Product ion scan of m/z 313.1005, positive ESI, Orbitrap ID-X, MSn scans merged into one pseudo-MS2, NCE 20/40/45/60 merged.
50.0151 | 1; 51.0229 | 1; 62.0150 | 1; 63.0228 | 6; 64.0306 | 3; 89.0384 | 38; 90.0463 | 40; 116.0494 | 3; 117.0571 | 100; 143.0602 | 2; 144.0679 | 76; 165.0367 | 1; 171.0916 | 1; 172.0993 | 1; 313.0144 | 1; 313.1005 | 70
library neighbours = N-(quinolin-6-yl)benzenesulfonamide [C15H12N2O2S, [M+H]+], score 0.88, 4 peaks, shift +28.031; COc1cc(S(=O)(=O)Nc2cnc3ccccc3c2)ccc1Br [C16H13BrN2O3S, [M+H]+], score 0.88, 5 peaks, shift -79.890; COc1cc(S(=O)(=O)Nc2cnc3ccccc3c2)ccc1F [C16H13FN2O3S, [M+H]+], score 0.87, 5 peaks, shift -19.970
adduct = [M+H]+
formula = C17H16N2O2S
fragments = 144.0679 C9H8N2+, 90.0463 C7H6+, 89.0384 C7H5+
smiles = c1cc(S(=O)(=O)Nc2cnc3ccccc3c2)cc(C)c1C
